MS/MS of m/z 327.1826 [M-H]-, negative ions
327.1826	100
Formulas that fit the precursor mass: C18H24N4O2 (-0.2 ppm), C14H29FO7 (+0.4 ppm), C10H26ClFN8O (-1.0 ppm), C10H28N6O4S (+1.8 ppm), C13H25ClN8 (+2.5 ppm); 16 CHNOPSFCl formulas within 5 ppm
From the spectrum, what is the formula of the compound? C18H24N4O2
MS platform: Orbitrap ID-X
CE: NCE 20%
